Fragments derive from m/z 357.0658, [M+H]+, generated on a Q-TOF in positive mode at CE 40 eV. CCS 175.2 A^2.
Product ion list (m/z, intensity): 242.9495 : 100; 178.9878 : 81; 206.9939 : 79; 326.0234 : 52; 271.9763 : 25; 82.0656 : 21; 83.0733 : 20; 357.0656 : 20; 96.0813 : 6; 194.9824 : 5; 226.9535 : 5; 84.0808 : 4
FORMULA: C13H16ClF3N2O2S
SMILES: CNCC1CCN(S(=O)(=O)c2cc(C(F)(F)F)ccc2Cl)C1
